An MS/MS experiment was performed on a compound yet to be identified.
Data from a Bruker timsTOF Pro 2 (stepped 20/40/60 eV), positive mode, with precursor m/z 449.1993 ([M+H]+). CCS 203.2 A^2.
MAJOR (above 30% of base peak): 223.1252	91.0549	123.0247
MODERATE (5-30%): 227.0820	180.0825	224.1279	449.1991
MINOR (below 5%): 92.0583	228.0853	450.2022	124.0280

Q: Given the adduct [M+H]+, what is the neutral mass? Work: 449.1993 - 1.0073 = 448.1920 Da.
191 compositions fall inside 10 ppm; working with C25H25FN4O3 (+2.1 ppm; RDBE 15).
Main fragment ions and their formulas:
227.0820 C13H11N2O2+, loss of C12H15FN2O
223.1252 C12H16FN2O+, loss of C13H10N2O2
180.0825 C10H11FNO+, loss of C15H15N3O2
123.0247 C7H4FO+, loss of C18H22N4O2
Which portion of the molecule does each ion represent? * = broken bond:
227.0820 *C(=O)Nc1cccn(Cc2ccccc2)c1=O
223.1252 *N1CCCN(C(=O)c2ccccc2F)CC1
123.0247 *C(=O)c1ccccc1F
Assigned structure c1ccc(F)c(C(=O)N2CCCN(C(=O)Nc3cccn(Cc4ccccc4)c3=O)CC2)c1; molecular formula C25H25FN4O3.
